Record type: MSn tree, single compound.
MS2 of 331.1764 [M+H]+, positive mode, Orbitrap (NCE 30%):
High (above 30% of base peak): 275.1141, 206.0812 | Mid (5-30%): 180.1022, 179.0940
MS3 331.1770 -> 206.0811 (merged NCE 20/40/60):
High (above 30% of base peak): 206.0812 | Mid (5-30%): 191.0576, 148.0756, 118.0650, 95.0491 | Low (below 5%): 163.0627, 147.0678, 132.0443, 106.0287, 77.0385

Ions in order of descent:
C17H23N4O3+ -(C6H11N3)-> C11H12NO3+
Q: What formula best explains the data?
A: C17H22N4O3
Q: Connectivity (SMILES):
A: COc1ccc2c(c1)N(C(=O)c1ncn(C(C)(C)C)n1)CC(C)O2
